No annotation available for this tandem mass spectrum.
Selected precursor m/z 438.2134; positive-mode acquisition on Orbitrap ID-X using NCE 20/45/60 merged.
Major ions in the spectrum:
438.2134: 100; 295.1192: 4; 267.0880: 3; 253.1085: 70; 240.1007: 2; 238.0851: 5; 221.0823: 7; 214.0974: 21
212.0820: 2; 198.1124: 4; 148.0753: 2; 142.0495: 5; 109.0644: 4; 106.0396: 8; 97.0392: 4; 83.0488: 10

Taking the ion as [M+H]+, the neutral mass is 438.2134 - 1.0073 = 437.2061 Da.
58 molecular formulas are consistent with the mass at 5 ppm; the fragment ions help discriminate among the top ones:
C21H29F2N5OS +0.1 ppm, 95%
C23H27N5O4 -0.4 ppm, 100%
C14H29FN9O4P -0.7 ppm, 86%
C17H28N9O3P +1.9 ppm, 91%
Record: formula C23H27N5O4; mass accuracy -0.4 ppm; RDBE 13; chosen by fragment support.
Breaking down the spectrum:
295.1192 C16H15N4O2+, loss of C7H13NO2
253.1085 C14H13N4O+, loss of C9H15NO3
221.0823 C13H9N4+, loss of C10H19NO4
142.0495 C6H8NO3+, loss of C17H20N4O
109.0644 C7H9O+, loss of C16H19N5O3
97.0392 C4H5N2O+, loss of C19H23N3O3
83.0488 C5H7O+, loss of C18H21N5O3
The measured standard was 1-{1,4-DIOXA-8-AZASPIRO[4.5]DECAN-8-YL}-3-{[2-(4-METHOXYPHENYL)IMIDAZO[1,2-A]PYRAZIN-3-YL]AMINO}PROPAN-1-ONE (C23H27N5O4), SMILES c1(-c2nc3cnccn3c2NCCC(=O)N2CCC3(CC2)OCCO3)ccc(OC)cc1.
What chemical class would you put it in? Organoheterocyclic compounds > Azoles
